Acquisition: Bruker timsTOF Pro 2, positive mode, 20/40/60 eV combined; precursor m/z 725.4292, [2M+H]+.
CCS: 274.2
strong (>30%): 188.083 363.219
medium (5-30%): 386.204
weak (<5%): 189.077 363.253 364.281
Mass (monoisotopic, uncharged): 362.2107. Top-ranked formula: C22H26N4O. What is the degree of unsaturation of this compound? 12. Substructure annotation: amide, benzene ring, pyrrolidine, pyrazole, pyrimidine. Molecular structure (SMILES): Cc1ccc(C2CC(C)N(C(=O)c3c(C)nn4c(C)cc(C)nc34)C2)cc1.
